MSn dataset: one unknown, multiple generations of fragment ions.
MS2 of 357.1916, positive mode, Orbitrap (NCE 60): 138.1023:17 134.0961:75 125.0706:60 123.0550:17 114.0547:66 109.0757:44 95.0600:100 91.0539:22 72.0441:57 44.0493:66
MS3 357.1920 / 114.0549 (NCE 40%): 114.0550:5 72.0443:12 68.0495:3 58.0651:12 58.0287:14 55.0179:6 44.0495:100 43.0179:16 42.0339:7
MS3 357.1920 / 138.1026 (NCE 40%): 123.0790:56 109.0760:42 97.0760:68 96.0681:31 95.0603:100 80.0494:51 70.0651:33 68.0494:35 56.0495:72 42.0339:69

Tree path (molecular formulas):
C19H25N4O3+, minus C14H17N3O gives C5H8NO2+
C19H25N4O3+, minus C12H13NO3 gives C7H12N3+
Adduct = [M+H]+
Formula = C19H24N4O3
Smiles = c1(CC)cc(NC(=O)C2OCC(=O)N(C)C2c2cnn(C)c2)ccc1C
Name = rac-(2R,3R)-N-(3-ethyl-4-methylphenyl)-4-methyl-3-(1-methyl-1H-pyrazol-4-yl)-5-oxomorpholine-2-carboxamide
